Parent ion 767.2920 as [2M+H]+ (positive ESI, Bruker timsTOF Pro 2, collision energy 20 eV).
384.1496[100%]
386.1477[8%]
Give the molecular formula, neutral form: C19H21N5O2S.
